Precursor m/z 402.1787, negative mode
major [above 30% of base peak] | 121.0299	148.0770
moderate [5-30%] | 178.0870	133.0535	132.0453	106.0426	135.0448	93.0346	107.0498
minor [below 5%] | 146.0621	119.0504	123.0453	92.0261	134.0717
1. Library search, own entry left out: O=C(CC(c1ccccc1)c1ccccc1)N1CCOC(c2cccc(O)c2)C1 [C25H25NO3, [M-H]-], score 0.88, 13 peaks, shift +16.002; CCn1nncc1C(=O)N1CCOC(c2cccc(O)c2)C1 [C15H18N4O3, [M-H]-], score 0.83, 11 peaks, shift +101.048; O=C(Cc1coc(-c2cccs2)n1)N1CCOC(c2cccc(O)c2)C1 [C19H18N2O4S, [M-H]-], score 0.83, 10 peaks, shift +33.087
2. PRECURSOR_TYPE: [M+HCOO]-
3. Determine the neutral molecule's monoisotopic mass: 357.1801
4. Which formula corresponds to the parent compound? C18H23N5O3
5. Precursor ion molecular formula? C19H24N5O5-
6. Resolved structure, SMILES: Cc1nc2n(n1)CC(NC(=O)N1CCOC(c3cccc(O)c3)C1)CC2
7. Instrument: Bruker timsTOF Pro 2
8. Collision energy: 60 eV
9. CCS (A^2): 198.3
